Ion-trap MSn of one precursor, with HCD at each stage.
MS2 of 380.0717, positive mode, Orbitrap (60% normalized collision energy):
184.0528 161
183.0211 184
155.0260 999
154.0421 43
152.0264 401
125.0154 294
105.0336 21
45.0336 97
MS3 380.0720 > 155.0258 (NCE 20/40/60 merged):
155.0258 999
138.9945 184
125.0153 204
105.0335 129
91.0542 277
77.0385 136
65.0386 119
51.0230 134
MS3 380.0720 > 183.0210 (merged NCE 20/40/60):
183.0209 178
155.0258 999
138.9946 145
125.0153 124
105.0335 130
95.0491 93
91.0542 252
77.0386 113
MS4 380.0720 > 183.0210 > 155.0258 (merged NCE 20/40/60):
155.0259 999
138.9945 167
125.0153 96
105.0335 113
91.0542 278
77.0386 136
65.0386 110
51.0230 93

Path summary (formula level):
C18H19ClNO4S+ -(C10H11NO3S)-> C8H8ClO+
C18H19ClNO4S+ -(C9H11NO2S)-> C9H8ClO2+ -(CO)-> C8H8ClO+
Question: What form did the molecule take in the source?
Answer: [M+H]+
Question: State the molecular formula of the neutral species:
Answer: C18H18ClNO4S
Question: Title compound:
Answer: vicagrel
Question: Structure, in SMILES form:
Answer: COC(=O)C(c1ccccc1Cl)N1CCc2sc(OC(C)=O)cc2C1
